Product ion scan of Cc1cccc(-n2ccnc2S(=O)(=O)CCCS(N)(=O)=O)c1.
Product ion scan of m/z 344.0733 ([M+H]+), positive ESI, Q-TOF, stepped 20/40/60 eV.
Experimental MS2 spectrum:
(344.074,100) (C13H18N3O4S2+)|(159.093,33) (C10H11N2+)|(263.086,24) (C13H15N2O2S+)|(327.048,23) (C13H15N2O4S2+)|(205.044,14) (C10H9N2OS+)|(146.061,14)|(199.124,10)|(117.058,10)|(177.049,9) (C9H9N2S+)|(118.066,9)|(173.072,7)|(223.054,6) (C10H11N2O2S+)
Collision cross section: 171.1
